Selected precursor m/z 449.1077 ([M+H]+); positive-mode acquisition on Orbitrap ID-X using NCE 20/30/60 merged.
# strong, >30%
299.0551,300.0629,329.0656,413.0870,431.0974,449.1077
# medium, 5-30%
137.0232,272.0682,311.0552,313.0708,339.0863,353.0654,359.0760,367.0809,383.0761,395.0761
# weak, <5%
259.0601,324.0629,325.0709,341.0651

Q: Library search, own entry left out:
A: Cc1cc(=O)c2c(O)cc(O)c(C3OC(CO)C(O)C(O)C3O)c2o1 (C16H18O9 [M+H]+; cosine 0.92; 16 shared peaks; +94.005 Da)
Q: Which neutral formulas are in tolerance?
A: C21H20O11 (-0.3 ppm), C17H18FN8O2PS (+2.0 ppm), C12H25ClF3N2O8P (+3.4 ppm); 168 CHNOPSFCl formulas within 5 ppm
Q: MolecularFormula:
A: C21H20O11
Q: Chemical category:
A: Phenylpropanoids and polyketides > Flavonoids > Flavonoid glycosides
Q: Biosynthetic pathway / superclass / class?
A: Shikimates and Phenylpropanoids / Flavonoids
Q: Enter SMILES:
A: O=c1cc(-c2ccc(O)c(O)c2)oc2c(C3OC(CO)C(O)C(O)C3O)c(O)cc(O)c12
Q: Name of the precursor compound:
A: Orientin
Q: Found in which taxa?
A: Passiflora incarnata, Vitex polygama, Trollius chinensis, Retama sphaerocarpa and 89 more
